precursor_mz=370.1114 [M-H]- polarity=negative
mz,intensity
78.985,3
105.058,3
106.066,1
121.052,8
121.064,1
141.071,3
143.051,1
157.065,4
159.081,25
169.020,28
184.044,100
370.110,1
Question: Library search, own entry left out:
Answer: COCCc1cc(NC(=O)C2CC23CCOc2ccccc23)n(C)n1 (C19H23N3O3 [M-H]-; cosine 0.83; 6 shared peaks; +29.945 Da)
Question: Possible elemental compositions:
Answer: C20H21NO4S (-1.2 ppm), C13H18FN7O3S (+2.9 ppm), C16H17N7O2S (+6.0 ppm); 104 CHNOPSFCl formulas within 10 ppm
Question: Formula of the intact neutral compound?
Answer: C20H21NO4S
Question: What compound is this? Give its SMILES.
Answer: Cc1ccc(S(C)(=O)=O)c(NC(=O)C2CC23CCOc2ccccc23)c1
Question: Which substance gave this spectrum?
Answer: (3'R,4S)-N-(2-methanesulfonyl-5-methylphenyl)-2,3-dihydrospiro[1-benzopyran-4,1'-cyclopropane]-3'-carboxamide
Question: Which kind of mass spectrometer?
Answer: Bruker timsTOF Pro 2
Question: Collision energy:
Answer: 40 eV
Question: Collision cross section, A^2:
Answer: 199.4
